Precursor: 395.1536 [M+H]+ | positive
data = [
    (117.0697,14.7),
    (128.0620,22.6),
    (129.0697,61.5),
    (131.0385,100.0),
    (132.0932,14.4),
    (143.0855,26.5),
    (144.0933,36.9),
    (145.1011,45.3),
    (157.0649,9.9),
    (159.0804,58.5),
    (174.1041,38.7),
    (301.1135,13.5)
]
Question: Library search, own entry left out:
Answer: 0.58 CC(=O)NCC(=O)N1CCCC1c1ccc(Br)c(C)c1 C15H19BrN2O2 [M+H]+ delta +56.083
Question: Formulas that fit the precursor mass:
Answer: C21H22N4O2S (-0.1 ppm), C14H27F4N2O2PS (-1.0 ppm), C14H22N10S2 (-1.8 ppm), C10H22ClF3N8O3 (+2.0 ppm); 70 CHNOPSFCl formulas within 5 ppm
Question: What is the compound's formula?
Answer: C21H22N4O2S
Question: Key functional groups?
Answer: ketone, thioether, benzene ring
Question: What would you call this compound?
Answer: 2-{[4-amino-5-(phenoxymethyl)-4H-1,2,4-triazol-3-yl]sulfanyl}-1-(5,6,7,8-tetrahydro-2-naphthalenyl)ethanone
Question: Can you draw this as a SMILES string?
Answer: Nn1c(COc2ccccc2)nnc1SCC(=O)c1ccc2c(c1)CCCC2
Question: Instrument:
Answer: Orbitrap ID-X
Question: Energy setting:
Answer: 60% (normalized)
